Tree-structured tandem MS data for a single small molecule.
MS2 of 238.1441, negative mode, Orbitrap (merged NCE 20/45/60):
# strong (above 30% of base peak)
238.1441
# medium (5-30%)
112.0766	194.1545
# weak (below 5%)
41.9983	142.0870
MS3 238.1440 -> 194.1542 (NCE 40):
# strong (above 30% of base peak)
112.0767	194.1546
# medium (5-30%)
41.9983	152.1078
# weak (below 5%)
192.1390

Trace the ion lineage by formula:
C13H20NO3- -(CO2)-> C12H20NO-
{"adduct": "[M-H]-", "formula": "C13H21NO3", "smiles": "O=C(O)C1CCC(NC(=O)C2CCCC2)CC1"}
